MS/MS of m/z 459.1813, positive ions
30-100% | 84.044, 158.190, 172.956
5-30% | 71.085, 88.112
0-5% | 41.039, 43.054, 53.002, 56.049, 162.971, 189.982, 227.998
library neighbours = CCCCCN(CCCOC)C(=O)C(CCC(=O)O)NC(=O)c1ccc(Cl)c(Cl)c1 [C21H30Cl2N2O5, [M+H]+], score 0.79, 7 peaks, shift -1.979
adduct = [M+H]+
formula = C22H32Cl2N2O4
smiles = O=C(O)CCC(NC(=O)c1ccc(Cl)c(Cl)c1)C(=O)N(CCCCC)CCCCC
name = Lorglumide
instrument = Orbitrap ID-X
collision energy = 60% (normalized)
